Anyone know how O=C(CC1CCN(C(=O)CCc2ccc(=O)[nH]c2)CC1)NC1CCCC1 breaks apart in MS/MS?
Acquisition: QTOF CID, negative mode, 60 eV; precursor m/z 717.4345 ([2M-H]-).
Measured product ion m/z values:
148.0424 | 9 = C8H6NO2-; 165.0708 | 8; 177.0667 | 6 = C9H9N2O2-; 273.1238 | 12 = C15H17N2O3-; 273.1270 | 6; 274.1185 | 8 = C14H16N3O3-; 358.2137 | 100 = C20H28N3O3-
